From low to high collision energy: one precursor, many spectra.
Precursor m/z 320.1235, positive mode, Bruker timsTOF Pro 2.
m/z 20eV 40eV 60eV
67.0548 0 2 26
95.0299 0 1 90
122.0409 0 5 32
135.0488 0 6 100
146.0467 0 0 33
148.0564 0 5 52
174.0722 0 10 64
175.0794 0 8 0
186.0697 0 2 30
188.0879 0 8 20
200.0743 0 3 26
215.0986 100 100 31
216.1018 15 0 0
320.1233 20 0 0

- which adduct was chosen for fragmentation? [M+H]+
- Write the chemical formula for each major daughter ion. 215.0986 C13H12FN2+; 200.0743 C12H9FN2+; 95.0299 C6H4F+
- Which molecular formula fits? C16H18FN3OS
- Top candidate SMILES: NC(=O)CCSCc1nn(-c2ccc(F)cc2)c2c1CCC2
